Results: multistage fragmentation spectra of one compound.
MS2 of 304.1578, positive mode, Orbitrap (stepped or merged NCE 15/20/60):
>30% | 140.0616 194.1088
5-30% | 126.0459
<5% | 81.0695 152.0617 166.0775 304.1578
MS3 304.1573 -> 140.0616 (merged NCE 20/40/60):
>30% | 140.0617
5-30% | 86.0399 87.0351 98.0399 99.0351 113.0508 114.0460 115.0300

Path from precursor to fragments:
C15H19FN5O+ -(C9H12N2O)-> C6H7FN3+
ADDUCT	[M+H]+
FORMULA	C15H18FN5O
SMILES	Cc1cnc(OCC2CCCN(c3ncc(F)cn3)C2)nc1
